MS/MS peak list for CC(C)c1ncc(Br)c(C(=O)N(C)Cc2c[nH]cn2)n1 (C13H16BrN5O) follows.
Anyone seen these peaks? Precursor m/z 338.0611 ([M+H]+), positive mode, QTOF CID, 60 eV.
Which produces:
- x: 81.0455; ab: 100; id: C4H5N2+
- x: 105.0459; ab: 3
- x: 129.9294; ab: 34
- x: 156.9405; ab: 68; id: C4H2BrN2+
- x: 160.9707; ab: 3
- x: 184.9735; ab: 3; id: C6H6BrN2+
- x: 198.9874; ab: 17; id: C7H8BrN2+
- x: 213.1144; ab: 2
- x: 240.0145; ab: 7; id: C9H11BrN3+
CCS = 174.5
